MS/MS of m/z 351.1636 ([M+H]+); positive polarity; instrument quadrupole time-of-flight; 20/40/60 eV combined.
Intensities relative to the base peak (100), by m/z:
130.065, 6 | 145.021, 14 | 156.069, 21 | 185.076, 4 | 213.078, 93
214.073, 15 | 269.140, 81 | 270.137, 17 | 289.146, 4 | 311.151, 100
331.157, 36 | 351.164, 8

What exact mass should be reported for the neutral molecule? 350.1554
Any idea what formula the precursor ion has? C17H21F2N4O2+
Neutral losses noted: FH (hydrogen fluoride) to 331.157
What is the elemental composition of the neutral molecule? C17H20F2N4O2
Double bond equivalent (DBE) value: 9
Functional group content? amide; benzene ring; pyrazole
Best-matching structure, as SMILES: CC(=O)Nc1cccc(NC(=O)c2nn(CC(C)C)cc2C(F)F)c1
